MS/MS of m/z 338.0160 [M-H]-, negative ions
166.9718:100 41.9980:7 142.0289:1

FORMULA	C17H10ClN3OS
FRAGMENTS	41.9980 CNO-
DIAGNOSTIC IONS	41.9980 = cyanate
RDBE	14
SMILES	c1ccc2c(Cl)c(C(=O)NN=Cc3ccc(C#N)cc3)sc2c1
NAME	3-chloro-N'-(4-cyanobenzylidene)-1-benzothiophene-2-carbohydrazide
INSTRUMENT	Orbitrap ID-X
COLLISION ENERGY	60% (normalized)
